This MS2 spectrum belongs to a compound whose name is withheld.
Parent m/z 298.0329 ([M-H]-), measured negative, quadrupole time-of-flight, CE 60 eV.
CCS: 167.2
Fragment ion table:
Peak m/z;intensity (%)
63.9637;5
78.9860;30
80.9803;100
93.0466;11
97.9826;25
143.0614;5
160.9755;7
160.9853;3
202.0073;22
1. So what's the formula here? C11H13N3O3S2
2. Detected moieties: amide; thiophene; imidazole
3. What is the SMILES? O=C(NC(C)c1ncc[nH]1)c1ccc(S(C)(=O)=O)s1
4. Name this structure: N-[(1R)-1-(1H-imidazol-2-yl)ethyl]-5-methanesulfonylthiophene-2-carboxamide
